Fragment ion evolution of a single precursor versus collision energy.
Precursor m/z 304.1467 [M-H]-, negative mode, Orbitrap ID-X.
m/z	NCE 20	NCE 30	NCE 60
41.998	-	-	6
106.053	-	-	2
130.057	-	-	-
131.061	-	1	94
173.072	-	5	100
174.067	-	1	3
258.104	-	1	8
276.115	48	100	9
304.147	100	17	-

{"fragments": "276.115 C17H14N3O-; 131.061 C8H7N2-", "formula": "C19H19N3O", "smiles": "C1CCC1(NC(=O)c1cccc2[nH]c(C)nc12)c1ccccc1"}
